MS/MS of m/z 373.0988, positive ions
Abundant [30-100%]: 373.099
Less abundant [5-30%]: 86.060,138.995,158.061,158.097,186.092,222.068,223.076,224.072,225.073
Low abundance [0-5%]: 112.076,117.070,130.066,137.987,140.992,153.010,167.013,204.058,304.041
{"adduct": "[M+H]+", "neutral_mass": "372.0911", "formula": "C16H21ClN2O4S", "groups": "amide; sulfonamide; benzene ring; piperidine; morpholine; aryl chloride", "smiles": "O=C(c1cc(S(=O)(=O)N2CCOCC2)ccc1Cl)N1CCCCC1", "instrument": "Bruker timsTOF Pro 2", "collision_energy": "stepped 20/40/60 eV", "ccs": "186.2"}
